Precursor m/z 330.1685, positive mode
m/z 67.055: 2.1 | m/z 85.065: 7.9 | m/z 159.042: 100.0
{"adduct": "[M+H]+", "formula": "C17H22F3NO2", "fragments": "159.042 C8H6F3+; 85.065 C5H9O+", "smiles": "CCCC(NC(=O)C1CCOCC1)c1cccc(C(F)(F)F)c1", "instrument": "Bruker timsTOF Pro 2", "collision_energy": "40 eV", "ccs": "178.3"}
